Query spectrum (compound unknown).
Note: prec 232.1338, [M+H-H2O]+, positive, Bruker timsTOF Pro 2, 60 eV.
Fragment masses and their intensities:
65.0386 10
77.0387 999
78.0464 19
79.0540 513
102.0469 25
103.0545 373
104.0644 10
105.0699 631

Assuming [M+H-H2O]+, subtracting the adduct gives 232.1338 + 17.0033 = 249.1371 Da for the neutral.
With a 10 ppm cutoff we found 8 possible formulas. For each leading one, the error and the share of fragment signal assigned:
C7H19N7OS -0.4 ppm, 60%
C11H20FNO4 -2.2 ppm, 21%
C14H19NO3 +2.4 ppm, 100%
C8H20N5O2P +6.5 ppm, 86%
C7H16FN7O2 +8.6 ppm, 100%
Tied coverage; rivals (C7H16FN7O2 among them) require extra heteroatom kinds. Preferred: C14H19NO3, +2.4 ppm, RDBE 6.
Annotated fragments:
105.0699 C8H9+, loss of C6H9NO2
103.0545 C8H7+, loss of C6H11NO2
79.0540 C6H7+, loss of C8H11NO2
77.0387 C6H5+, loss of C8H13NO2; phenyl
Parts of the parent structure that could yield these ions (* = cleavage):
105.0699 *Cc1cccc(C)c1
103.0545 *Cc1cccc(C)c1
79.0540 *c1cccc(*)c1
77.0387 *c1cccc(*)c1
Identified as C(=O)(Cc1cccc(C)c1)NC(CCC)C(=O)O (molecular formula C14H19NO3).
